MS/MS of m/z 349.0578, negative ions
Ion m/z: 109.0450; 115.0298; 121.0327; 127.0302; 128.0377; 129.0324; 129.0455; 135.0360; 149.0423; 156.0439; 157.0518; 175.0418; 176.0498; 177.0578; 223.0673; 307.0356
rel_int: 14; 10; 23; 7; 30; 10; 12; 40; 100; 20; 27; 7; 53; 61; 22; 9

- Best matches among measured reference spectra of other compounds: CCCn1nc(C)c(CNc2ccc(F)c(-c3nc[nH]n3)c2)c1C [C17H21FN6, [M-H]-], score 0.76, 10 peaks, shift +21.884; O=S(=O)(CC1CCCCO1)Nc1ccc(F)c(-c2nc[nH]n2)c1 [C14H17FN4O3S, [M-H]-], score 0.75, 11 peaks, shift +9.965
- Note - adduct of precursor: [M-H]-
- Possible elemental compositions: C9H11F5N4O5 (+0.3 ppm), C15H12F2N4O2S (+0.5 ppm), C10H15F4N2O5P (-1.1 ppm); 132 CHNOPSFCl formulas within 10 ppm
- Proposed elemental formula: C15H12F2N4O2S
- Precursor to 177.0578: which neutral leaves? C7H5FO2S
- SMILES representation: c1c(S(=O)(=O)Nc2cc(-c3nc[nH]n3)ccc2F)ccc(C)c1F
- Compound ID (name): 3-fluoro-N-[2-fluoro-5-(1H-1,2,4-triazol-3-yl)phenyl]-4-methylbenzene-1-sulfonamide
- MS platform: Bruker timsTOF Pro 2
- Which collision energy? 60 eV
- CCS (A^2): 185.3
